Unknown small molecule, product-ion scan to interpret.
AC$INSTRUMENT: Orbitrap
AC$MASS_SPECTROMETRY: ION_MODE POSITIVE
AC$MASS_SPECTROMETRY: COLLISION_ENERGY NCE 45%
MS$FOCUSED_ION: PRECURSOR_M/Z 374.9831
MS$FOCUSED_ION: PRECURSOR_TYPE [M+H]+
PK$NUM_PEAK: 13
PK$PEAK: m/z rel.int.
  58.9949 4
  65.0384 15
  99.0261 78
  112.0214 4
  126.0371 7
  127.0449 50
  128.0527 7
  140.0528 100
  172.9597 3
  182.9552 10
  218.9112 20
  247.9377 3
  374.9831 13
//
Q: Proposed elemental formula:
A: C13H15BrN2O2S2
Q: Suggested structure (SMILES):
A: Cc1nc(C)c(CCNS(=O)(=O)c2ccc(Br)cc2)s1
